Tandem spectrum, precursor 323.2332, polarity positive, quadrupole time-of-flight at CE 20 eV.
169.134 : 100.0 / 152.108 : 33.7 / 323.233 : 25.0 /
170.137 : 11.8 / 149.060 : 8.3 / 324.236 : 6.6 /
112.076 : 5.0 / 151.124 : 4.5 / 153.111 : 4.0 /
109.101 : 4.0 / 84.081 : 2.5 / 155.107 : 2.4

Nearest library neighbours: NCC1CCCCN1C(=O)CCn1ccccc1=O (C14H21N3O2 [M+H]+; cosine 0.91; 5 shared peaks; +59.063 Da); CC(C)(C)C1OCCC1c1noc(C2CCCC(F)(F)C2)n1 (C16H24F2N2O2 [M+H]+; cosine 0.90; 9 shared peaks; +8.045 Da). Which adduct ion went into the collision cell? [M+H]+. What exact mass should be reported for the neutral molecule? 322.2256. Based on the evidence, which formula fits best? C18H30N2O3. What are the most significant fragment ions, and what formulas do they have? 169.134 C9H17N2O+, 151.124 C9H15N2+, 109.101 C8H13+. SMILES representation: CCC1CC(Cc2nc(C3CCOC3C(C)(C)C)no2)CCO1.
